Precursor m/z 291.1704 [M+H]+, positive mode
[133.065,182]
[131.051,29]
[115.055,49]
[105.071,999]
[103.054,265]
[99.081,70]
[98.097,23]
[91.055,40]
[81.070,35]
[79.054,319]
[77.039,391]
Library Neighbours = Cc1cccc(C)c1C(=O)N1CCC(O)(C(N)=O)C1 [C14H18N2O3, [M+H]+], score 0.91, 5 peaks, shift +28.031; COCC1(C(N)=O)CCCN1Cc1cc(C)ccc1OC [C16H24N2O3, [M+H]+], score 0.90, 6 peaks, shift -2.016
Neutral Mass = 290.1630
Formula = C16H22N2O3
Precursor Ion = C16H23N2O3+
Smiles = CC(NC(=O)NC1CCOc2ccccc21)C1CCCO1
Name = 1-(3,4-dihydro-2H-1-benzopyran-4-yl)-3-[1-(oxolan-2-yl)ethyl]urea
Instrument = Bruker timsTOF Pro 2
Collision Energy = 60 eV
Ccs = 163.1
